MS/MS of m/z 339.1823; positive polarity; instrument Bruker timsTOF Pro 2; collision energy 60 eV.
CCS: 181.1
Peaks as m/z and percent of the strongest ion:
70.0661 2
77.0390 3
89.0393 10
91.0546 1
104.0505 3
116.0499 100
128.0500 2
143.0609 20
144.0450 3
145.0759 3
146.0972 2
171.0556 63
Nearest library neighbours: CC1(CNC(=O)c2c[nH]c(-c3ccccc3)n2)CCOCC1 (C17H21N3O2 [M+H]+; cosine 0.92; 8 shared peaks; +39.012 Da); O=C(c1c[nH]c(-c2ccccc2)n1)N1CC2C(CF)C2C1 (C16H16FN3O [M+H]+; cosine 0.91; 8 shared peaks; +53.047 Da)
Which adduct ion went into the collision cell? [M+H]+
Neutral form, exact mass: 338.1743
Proposed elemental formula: C19H22N4O2
For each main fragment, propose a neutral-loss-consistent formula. 171.0556 C10H7N2O+; 145.0759 C9H9N2+; 143.0609 C9H7N2+
Can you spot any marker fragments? 77.0390 = phenyl, 70.0661 = pyrrolinium (proline/pyrrolidine immonium)
Q: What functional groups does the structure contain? amide, benzene ring, pyrrolidine, imidazole
Proposed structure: C=CCN(C)C(=O)C1CCCN1C(=O)c1cncn1-c1ccccc1
